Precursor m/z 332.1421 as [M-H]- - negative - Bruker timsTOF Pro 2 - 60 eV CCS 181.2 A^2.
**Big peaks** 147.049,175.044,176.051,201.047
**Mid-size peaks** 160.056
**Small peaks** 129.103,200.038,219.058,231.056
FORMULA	C17H20FN3O3
SMILES	Cc1cc(F)cc2c(=O)c(C(=O)NCC(=O)NC(C)(C)C)c[nH]c12
